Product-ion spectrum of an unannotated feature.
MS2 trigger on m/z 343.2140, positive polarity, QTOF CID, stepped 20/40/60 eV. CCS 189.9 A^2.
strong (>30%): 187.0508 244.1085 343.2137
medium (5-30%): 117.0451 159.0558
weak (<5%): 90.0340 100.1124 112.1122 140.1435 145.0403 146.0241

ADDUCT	[M+H]+
NEUTRAL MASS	342.2056
PRECURSOR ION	C19H27N4O2+
FRAGMENTS	244.1085 C13H14N3O2+, 187.0508 C10H7N2O2+, 159.0558 C9H7N2O+, 117.0451 C7H5N2+, 90.0340 C6H4N+
FORMULA	C19H26N4O2
RDBE	9
GROUPS	amide; tertiary amine; benzene ring; piperidine
SMILES	Cc1nc(-c2ccc(C(=O)NCCCN3CCCC(C)C3)cc2)no1
